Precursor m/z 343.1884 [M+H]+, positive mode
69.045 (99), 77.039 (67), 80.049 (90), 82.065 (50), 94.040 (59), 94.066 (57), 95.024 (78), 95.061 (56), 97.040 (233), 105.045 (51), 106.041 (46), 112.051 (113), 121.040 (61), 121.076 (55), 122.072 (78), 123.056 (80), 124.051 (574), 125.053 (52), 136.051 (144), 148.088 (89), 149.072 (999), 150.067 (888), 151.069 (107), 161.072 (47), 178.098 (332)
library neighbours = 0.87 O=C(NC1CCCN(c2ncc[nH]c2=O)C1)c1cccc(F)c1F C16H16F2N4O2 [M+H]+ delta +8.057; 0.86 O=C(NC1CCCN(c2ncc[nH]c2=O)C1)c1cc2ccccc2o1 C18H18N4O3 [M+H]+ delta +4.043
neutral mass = 342.1804
candidate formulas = C19H25F3O2 (+1.3 ppm), C17H22N6O2 (+2.0 ppm), C15H27N4O3P (-2.8 ppm), C14H28F2N2O3S (+6.6 ppm), C12H20F2N10 (-8.5 ppm); 47 CHNOPSFCl formulas within 10 ppm
formula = C17H22N6O2
fragments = 178.098 C9H12N3O+, 150.067 C7H8N3O+, 149.072 C8H9N2O+, 124.051 C5H6N3O+, 97.040 C4H5N2O+
groups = amide; piperidine; pyrazole
smiles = O=C(NC1CCCN(c2ncc[nH]c2=O)C1)c1[nH]nc2c1CCCC2
name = N-[1-(3-oxo-3,4-dihydropyrazin-2-yl)piperidin-3-yl]-4,5,6,7-tetrahydro-2H-indazole-3-carboxamide
instrument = Bruker timsTOF Pro 2
collision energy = 60 eV
ccs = 183.4
